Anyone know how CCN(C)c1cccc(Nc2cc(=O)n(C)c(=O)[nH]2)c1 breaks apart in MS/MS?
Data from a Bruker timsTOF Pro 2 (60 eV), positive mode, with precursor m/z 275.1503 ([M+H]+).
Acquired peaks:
(77.0396, 100); (79.0552, 51); (91.0550, 42); (104.0502, 67); (106.0657, 55); (118.0657, 87); (171.0562, 67); (188.0826, 44)
